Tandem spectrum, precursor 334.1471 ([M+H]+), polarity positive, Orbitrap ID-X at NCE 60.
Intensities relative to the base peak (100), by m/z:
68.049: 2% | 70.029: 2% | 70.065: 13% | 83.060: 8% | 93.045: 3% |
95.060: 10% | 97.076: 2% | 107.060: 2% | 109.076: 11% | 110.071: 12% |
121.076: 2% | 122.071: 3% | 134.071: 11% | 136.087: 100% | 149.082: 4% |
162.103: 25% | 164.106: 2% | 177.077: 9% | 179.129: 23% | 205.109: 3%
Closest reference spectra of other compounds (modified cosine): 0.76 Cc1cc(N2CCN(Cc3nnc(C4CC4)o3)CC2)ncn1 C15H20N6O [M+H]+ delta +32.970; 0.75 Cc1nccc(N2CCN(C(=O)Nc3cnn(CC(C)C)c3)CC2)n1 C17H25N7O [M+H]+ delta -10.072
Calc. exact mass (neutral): 333.1401
What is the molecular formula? C16H17F2N5O
Key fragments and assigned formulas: 179.129 C9H15N4+; 177.077 C8H9N4O+; 162.103 C9H12N3+; 136.087 C7H10N3+; 134.071 C7H8N3+; 110.071 C5H8N3+; 95.060 C5H7N2+; 70.065 C4H8N+
Propose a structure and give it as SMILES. Cc1ccc(N2CCN(C(=O)Nc3cc(F)cc(F)c3)CC2)nn1
